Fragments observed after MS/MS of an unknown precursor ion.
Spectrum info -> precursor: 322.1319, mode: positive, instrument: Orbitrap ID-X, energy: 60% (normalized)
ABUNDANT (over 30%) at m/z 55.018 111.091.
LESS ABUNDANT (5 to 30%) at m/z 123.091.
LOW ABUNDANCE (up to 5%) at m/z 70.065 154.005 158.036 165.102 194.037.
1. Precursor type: [M+H]+
2. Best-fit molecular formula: C16H20ClN3O2
3. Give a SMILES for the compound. COc1ccc(Cl)cc1NC(=O)CCn1nc(C)c(C)c1C
